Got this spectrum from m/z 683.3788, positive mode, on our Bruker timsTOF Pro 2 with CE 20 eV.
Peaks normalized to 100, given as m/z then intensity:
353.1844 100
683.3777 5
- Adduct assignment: [2M+Na]+
- What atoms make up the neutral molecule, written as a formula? C19H26N2O3
- Elemental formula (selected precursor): C38H52N4NaO6+
